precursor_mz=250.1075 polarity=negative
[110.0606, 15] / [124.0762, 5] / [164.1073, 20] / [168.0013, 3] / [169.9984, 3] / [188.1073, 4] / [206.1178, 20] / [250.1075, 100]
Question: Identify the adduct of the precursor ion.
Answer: [M-H]-
Question: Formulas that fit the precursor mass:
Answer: C7H18N5O3P (+0.2 ppm), C8H18ClN5O2 (-0.5 ppm), C14H18FNS (+1.5 ppm), C11H19F2NOS (-3.0 ppm), C13H17NO4 (-3.9 ppm)
Question: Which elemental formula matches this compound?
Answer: C13H17NO4
Question: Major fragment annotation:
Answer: 206.1178 C12H16NO2-, 164.1073 C10H14NO-, 110.0606 C6H8NO-
Question: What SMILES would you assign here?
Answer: Cc1cc(C)c(C(=O)N2CCCCC2C(=O)O)o1
Question: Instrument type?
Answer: Orbitrap ID-X
Question: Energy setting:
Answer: NCE 20
